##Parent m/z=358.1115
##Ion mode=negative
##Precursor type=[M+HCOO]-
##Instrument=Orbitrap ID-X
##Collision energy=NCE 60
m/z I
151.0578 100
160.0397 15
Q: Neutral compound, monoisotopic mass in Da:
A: 313.1136
Q: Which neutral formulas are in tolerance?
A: C10H15N7O5 (-0.5 ppm), C18H19NO2S (-1.1 ppm), C15H17F2NO4 (+2.3 ppm), C9H19N3O9 (+3.7 ppm); 19 CHNOPSFCl formulas within 5 ppm
Q: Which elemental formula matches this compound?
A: C18H19NO2S
Q: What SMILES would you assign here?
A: CC(=O)c1cccc(NC(=O)c2csc3c2CCC(C)C3)c1
